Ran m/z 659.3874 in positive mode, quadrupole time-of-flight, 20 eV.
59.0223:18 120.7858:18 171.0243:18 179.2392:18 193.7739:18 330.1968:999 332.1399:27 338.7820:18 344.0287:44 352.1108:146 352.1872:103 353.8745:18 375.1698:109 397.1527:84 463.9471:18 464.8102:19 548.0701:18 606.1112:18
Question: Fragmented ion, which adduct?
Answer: [2M+H]+
Question: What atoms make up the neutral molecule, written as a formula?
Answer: C19H24FN3O
Question: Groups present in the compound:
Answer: amide, benzene ring, piperidine, pyrazole, aryl fluoride
Question: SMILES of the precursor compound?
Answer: c1ccc(F)cc1CC1CCN(C(=O)CCc2cnn(C)c2)CC1
